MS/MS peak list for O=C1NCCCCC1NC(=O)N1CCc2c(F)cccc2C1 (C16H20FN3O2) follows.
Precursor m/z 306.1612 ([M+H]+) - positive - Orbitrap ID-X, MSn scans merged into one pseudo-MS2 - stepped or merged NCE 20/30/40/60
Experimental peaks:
41.0386	10
55.0542	6
56.0495	5
67.0542	5
69.0698	19
82.0651	5
84.0807	18
111.0916	13
117.0573	7
123.0604	6
127.0866	7
132.0808	5
135.0604	8
152.0870	100
155.0815	94
160.0557	6
